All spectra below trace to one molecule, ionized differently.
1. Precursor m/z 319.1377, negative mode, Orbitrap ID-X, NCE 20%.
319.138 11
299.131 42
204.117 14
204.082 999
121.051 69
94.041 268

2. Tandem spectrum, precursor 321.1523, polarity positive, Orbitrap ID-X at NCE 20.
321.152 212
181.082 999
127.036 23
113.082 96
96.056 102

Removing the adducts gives 320.1450 from 319.1377 as [M-H]-, 320.1450 from 321.1523 as [M+H]+.
{"formula": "C16H18F2N4O", "fragments": "from the [M+H]+ precursor, 181.082 C11H11F2+; 113.082 C4H9N4+; 96.056 C4H6N3+", "smiles": "C1CCCC1(C(=O)NC(C)c1ncn[nH]1)c1ccc(F)cc1F"}
